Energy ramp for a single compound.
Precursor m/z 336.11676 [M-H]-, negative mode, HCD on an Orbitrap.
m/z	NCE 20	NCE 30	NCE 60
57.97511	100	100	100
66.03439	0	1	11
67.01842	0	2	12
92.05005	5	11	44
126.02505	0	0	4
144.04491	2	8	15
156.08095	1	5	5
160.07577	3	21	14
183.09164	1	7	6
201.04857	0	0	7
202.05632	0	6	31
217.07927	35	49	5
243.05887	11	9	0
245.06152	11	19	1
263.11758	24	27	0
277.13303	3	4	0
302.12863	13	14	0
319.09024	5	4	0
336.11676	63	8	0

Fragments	263.11758 C17H15N2O-; 245.06152 C12H11N3OS-; 243.05887 C13H11N2OS-; 217.07927 C12H13N2S-; 202.05632 C11H10N2S-; 160.07577 C10H10NO-; 144.04491 C9H6NO-; 92.05005 C6H6N-
Formula	C19H19N3OS
Smiles	CC1=C(C(=O)Nc2ccccc2)C(c2ccccc2)NC(=S)N1C
